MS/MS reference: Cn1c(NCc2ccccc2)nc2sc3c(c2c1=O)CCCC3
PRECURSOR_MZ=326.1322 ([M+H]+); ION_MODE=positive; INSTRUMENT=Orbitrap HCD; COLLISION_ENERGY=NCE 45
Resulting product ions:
91.0540 (999, C7H7+), 207.0460 (61, C9H9N3OS+), 234.0694 (89, C11H12N3OS+), 235.0772 (180, C11H13N3OS+), 326.1316 (43, C18H20N3OS+)
